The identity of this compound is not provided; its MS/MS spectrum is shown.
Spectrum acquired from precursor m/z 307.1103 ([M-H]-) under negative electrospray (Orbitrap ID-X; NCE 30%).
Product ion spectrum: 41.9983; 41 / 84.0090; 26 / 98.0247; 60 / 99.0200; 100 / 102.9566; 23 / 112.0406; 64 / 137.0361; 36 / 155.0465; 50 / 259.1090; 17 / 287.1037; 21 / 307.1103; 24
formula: C15H17FN2O4
smiles: COC(CNC(=O)CN1C(=O)CCC1=O)c1cccc(F)c1
